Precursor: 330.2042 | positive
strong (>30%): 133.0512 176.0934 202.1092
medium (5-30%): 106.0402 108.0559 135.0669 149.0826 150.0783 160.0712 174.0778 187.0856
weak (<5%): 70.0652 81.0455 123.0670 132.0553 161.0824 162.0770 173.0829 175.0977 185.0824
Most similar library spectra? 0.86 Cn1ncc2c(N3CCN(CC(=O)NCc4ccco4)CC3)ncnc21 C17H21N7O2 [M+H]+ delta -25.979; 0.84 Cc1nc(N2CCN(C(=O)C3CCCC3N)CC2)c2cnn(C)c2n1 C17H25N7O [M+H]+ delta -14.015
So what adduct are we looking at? [M+H]+
Give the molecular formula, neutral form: C16H23N7O
Which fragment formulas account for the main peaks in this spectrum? 202.1092 C10H12N5+, 176.0934 C8H10N5+, 150.0783 C6H8N5+, 135.0669 C6H7N4+, 133.0512 C6H5N4+
Putative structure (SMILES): CC(C(=O)NC1CC1)N1CCN(c2ncnc3c2ncn3C)CC1
Instrument: Bruker timsTOF Pro 2
Collision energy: 60 eV
CCS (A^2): 184.9
